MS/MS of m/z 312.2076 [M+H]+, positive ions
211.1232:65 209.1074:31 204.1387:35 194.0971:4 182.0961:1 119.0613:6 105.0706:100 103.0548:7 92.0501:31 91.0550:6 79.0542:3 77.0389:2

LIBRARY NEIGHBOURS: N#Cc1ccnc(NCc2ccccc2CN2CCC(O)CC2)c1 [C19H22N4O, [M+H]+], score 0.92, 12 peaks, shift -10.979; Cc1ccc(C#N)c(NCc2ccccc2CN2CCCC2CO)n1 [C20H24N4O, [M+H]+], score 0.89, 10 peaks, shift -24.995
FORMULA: C19H25N3O
PRECURSOR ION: C19H26N3O+
GROUPS: alcohol, tertiary amine, benzene ring, pyridine, piperidine
SMILES: Cc1cccc(NCc2ccccc2CN2CCC(O)CC2)n1
NAME: 1-[(2-{[(6-methylpyridin-2-yl)amino]methyl}phenyl)methyl]piperidin-4-ol
INSTRUMENT: Bruker timsTOF Pro 2
COLLISION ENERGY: 40 eV
CCS: 171.7
